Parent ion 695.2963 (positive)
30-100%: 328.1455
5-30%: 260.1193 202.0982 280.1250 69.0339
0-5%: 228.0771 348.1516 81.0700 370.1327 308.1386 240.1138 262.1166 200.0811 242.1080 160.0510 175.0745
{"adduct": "[2M+H]+", "neutral_mass": "347.1445", "formula": "C18H19F2N3O2", "fragments": "348.1516 C18H20F2N3O2+, 328.1455 C18H19FN3O2+, 280.1250 C17H15FN3+, 260.1193 C14H15FN3O+, 228.0771 C12H10N3O2+, 81.0700 C6H9+, 69.0339 C4H5O+", "rdbe": "10", "smiles": "O=C(CC1CCCC1(F)F)Nc1cccc(-c2noc(C3CC3)n2)c1", "instrument": "Bruker timsTOF Pro 2", "collision_energy": "60 eV", "ccs": "251.8"}
